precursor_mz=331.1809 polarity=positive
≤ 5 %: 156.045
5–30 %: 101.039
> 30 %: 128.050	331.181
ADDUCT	[M+H]+
FORMULA	C22H22N2O
FRAGMENTS	128.050 C9H6N+; 101.039 C8H5+
GROUPS	amide, benzene ring, pyridine, piperidine
SMILES	c1cccc2ccnc(C(=O)N3CCC(Cc4ccccc4)CC3)c12
INSTRUMENT	Bruker timsTOF Pro 2
COLLISION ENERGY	20/40/60 eV combined
CCS	184.0
